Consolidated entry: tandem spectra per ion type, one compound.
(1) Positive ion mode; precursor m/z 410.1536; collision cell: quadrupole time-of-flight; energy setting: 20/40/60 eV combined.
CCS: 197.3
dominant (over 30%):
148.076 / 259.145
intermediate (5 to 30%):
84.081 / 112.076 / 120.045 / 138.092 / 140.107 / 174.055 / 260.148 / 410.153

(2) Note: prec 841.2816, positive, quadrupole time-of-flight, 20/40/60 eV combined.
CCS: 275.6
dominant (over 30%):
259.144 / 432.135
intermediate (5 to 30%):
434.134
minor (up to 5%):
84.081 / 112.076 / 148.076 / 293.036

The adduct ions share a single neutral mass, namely 409.1463 from 410.1536 as [M+H]+, 409.1462 from 841.2816 as [2M+Na]+.
FORMULA	C22H23N3O3S
FRAGMENTS	from the [M+H]+ precursor, 259.145 C15H19N2O2+; 174.055 C10H8NO2+; 148.076 C9H10NO+; 120.045 C7H6NO+; 84.081 C5H10N+
SMILES	O=C(C1CN(Cc2cc(-c3cccs3)on2)c2ccccc2O1)N1CCCCC1
NAME	2-(piperidine-1-carbonyl)-4-{[5-(thiophen-2-yl)-1,2-oxazol-3-yl]methyl}-3,4-dihydro-2H-1,4-benzoxazine
